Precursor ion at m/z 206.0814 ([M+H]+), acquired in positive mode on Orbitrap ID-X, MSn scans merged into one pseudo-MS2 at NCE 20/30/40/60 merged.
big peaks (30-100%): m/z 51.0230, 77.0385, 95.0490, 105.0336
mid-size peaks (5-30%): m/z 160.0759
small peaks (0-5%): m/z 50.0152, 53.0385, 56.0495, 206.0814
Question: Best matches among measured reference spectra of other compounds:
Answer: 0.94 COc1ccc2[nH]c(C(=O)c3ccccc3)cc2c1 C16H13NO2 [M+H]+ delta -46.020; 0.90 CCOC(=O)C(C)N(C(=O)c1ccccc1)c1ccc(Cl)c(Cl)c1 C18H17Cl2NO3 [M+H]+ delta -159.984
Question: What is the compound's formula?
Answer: C11H11NO3
Question: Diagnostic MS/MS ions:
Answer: 105.0336 = benzoyl; 77.0385 = phenyl
Question: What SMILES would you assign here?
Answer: O=C(O)C1CCN1C(=O)c1ccccc1
